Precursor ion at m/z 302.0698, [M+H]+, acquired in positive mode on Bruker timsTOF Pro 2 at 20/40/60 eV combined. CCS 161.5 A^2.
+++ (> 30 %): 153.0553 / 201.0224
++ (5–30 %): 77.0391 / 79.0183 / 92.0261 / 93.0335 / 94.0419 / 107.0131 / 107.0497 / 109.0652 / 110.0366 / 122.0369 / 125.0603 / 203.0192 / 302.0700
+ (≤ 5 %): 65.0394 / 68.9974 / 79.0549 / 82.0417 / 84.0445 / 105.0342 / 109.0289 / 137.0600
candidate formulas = C12H15NO6S (+1.7 ppm), C21H7N3 (-4.9 ppm), C11H16N3O3PS (-8.2 ppm), C8H17ClFN5S2 (+9.1 ppm); 49 CHNOPSFCl formulas within 10 ppm
formula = C12H15NO6S
smiles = COc1ccc(S(=O)(=O)N2CC(C(=O)O)C2)c(OC)c1
